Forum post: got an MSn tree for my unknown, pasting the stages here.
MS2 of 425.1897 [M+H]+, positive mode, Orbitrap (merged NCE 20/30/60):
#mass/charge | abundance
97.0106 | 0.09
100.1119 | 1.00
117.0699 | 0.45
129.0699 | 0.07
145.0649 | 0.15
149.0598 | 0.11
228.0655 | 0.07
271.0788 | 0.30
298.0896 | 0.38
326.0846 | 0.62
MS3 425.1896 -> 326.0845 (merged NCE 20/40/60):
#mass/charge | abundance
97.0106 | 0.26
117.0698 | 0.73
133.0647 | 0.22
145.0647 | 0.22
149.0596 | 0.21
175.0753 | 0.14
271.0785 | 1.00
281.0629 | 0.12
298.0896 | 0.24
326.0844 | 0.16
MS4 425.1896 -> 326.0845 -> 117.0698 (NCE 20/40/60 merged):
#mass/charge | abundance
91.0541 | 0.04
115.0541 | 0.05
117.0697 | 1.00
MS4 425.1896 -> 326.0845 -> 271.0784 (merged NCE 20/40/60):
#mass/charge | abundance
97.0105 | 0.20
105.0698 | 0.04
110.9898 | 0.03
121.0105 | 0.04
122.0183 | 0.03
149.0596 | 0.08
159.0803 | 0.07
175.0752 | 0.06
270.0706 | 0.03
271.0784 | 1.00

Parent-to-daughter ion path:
C24H29N2O3S+ -(C6H13N)-> C18H16NO3S+ -(C9H7NO3S)-> C9H9+
C24H29N2O3S+ -(C6H13N)-> C18H16NO3S+ -(C2HNO)-> C16H15O2S+
- Elemental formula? C24H28N2O3S
- Deduced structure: Cc1cc(C)c2c(=O)cc(C(=O)NCC(c3cccs3)N3CCCCCC3)oc2c1
